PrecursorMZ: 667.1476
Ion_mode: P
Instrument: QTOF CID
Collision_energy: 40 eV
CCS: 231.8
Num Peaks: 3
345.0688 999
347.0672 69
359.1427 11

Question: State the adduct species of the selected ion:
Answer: [2M+Na]+
Question: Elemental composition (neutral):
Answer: C15H15FN2O3S
Question: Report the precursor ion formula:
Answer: C30H30F2N4NaO6S2+
